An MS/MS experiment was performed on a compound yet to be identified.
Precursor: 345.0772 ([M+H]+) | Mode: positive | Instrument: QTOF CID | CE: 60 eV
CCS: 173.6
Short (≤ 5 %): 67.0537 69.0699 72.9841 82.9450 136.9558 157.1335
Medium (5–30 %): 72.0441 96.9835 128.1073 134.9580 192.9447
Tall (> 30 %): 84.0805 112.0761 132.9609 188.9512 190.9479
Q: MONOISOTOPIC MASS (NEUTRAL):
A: 344.0694
Q: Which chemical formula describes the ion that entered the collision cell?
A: C15H19Cl2N2O3+
Q: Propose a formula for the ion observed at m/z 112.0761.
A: C6H10NO+
Q: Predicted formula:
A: C15H18Cl2N2O3
Q: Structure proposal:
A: CN(C)C(=O)C1CCCN(C(=O)c2c(O)cc(Cl)cc2Cl)C1
